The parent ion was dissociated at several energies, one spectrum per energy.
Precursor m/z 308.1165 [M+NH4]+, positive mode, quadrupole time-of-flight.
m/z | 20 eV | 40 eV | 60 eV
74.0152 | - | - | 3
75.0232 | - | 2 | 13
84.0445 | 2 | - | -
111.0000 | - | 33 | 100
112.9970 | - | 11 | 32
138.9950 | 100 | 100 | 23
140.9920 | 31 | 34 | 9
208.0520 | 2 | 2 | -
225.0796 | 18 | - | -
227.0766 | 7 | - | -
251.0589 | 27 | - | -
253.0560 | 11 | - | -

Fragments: 111.0000 C6H4Cl+, 75.0232 C6H3+
Formula: C15H15ClN2O2
Smiles: Cc1nc(C)c(C(=O)N2CCC2c2ccc(Cl)cc2)o1
